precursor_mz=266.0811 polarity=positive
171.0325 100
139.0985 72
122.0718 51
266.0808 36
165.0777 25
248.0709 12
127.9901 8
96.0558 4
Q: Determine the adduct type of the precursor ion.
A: [M+H]+
Q: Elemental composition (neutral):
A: C11H12ClN5O
Q: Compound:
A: 4-chloro-N-{2-[(pyrimidin-2-yl)amino]ethyl}-1H-pyrrole-2-carboxamide
Q: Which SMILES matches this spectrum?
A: O=C(NCCNc1ncccn1)c1cc(Cl)c[nH]1
Q: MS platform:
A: Bruker timsTOF Pro 2
Q: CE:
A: 20 eV
